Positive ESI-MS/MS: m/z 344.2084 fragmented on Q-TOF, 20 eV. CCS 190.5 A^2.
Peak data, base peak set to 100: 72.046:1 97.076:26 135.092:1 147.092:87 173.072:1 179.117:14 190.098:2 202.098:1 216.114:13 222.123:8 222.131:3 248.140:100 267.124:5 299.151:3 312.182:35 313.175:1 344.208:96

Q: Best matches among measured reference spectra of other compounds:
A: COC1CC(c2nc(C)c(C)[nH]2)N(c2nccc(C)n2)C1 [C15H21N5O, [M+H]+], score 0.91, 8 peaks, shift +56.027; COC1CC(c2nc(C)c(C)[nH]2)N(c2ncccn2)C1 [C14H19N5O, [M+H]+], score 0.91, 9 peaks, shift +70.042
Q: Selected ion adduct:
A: [M+H]+
Q: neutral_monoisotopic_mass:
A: 343.2008
Q: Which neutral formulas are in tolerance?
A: C18H25N5O2 (+0.9 ppm), C10H29N7O4S (+2.8 ppm), C13H26ClN9 (+3.4 ppm), C15H29N5O2S (-9.0 ppm), C13H23F2N9 (-9.7 ppm); 28 CHNOPSFCl formulas within 10 ppm
Q: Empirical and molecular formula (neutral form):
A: C18H25N5O2
Q: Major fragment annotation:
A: 312.182 C17H22N5O+, 248.140 C13H18N3O2+, 179.117 C10H15N2O+, 147.092 C9H11N2+, 97.076 C5H9N2+
Q: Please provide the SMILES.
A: COC1CC(c2nc(C)c(C)[nH]2)N(c2ccc(C(=O)N(C)C)cn2)C1
